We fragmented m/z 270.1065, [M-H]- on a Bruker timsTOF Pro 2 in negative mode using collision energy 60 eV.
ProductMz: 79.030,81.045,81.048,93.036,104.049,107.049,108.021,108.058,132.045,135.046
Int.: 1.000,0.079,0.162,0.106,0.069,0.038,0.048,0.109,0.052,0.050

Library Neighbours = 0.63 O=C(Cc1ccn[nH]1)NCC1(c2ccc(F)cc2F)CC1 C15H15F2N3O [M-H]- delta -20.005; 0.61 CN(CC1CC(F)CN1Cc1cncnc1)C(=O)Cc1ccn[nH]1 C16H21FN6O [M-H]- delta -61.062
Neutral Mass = 271.1132
Candidate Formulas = C12H15F2N3O2 (+2.0 ppm), C9H16F3N3O3 (-2.2 ppm), C11H20ClF2NO2 (-4.7 ppm), C9H22ClN3O2S (+6.1 ppm); 16 CHNOPSFCl formulas within 10 ppm
Formula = C12H15F2N3O2
Precursor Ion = C12H14F2N3O2-
Fragments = 107.049 C7H7O-; 81.045 C4H5N2-; 79.030 C4H3N2-
Groups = amide, alcohol
Smiles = O=C(NCC1(O)CCC(F)(F)CC1)c1cnccn1
